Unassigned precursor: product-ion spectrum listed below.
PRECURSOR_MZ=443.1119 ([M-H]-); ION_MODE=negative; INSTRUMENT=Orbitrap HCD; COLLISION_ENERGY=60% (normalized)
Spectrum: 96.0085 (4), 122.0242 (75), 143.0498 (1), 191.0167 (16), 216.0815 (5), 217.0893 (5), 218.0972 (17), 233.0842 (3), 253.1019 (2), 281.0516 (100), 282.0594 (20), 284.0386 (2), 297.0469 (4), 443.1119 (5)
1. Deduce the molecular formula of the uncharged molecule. C22H24N2O4S2
2. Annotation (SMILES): O=S(=O)(Nc1ccc(S(=O)(=O)NC2CCCCC2)cc1)c1ccc2ccccc2c1
